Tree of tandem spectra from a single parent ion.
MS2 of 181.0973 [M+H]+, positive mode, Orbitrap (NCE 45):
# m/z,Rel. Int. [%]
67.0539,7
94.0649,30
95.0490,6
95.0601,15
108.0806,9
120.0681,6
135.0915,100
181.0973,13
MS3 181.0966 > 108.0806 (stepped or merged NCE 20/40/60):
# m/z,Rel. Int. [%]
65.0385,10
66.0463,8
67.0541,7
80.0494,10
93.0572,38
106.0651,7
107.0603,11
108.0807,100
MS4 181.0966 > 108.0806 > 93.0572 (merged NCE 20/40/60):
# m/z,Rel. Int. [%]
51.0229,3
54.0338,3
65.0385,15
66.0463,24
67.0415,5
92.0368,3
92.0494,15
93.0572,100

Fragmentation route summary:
C9H13N2O2+ -(C2H3NO2)-> C7H10N+ -(CH3)-> C6H7N+
Which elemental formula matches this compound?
C9H12N2O2
Enter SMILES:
Cn1ncc2c1CC(C(=O)O)CC2
